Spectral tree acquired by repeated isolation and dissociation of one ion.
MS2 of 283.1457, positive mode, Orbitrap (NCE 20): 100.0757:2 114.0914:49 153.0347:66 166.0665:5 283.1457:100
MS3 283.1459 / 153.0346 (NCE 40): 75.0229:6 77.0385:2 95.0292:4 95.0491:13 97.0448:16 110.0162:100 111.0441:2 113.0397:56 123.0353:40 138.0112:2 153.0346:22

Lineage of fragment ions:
C14H20FN2O3+, minus C6H14N2O gives C8H6FO2+
The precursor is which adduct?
[M+H]+
Which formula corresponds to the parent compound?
C14H19FN2O3
Elucidated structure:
COc1ccc(F)cc1C(=O)NCC1CN(C)CCO1
